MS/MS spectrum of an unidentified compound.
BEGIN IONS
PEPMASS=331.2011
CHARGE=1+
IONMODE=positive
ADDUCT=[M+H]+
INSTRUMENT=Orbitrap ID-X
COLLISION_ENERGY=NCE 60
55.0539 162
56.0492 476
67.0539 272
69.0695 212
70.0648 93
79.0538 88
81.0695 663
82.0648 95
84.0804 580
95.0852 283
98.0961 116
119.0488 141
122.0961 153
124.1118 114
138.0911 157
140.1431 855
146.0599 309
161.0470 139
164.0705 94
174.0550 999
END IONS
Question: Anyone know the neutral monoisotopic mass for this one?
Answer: 330.1943
Question: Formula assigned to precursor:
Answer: C19H27N2O3+
Question: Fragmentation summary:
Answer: 174.0550 C10H8NO2+; 140.1431 C9H18N+; 84.0804 C5H10N+; 81.0695 C6H9+; 56.0492 C3H6N+
Question: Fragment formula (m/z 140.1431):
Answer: C9H18N+
Question: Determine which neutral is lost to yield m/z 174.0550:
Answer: C9H19NO
Question: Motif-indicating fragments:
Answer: 84.0804 = tetrahydropyridinium (piperidine type)
Question: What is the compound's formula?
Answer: C19H26N2O3
Question: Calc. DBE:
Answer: 8
Question: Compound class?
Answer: Organoheterocyclic compounds > Indoles and derivatives > Indolecarboxylic acids and derivatives
Question: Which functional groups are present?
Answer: amide; alcohol; methoxy; benzene ring; indole; piperidine
Question: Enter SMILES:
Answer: COc1ccc2[nH]c(C(=O)N3CCC(CC(C)(C)O)CC3)cc2c1
